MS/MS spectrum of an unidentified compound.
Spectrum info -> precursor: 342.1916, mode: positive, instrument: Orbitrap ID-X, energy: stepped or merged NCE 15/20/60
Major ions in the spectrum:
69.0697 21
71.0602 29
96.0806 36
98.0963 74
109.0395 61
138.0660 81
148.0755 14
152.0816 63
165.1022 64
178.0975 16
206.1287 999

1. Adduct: [M+H]+
2. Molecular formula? C18H23N5O2
3. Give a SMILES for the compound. Cn1cnc(N2CCC(COc3cc(C4CC4)ncn3)CC2)cc1=O
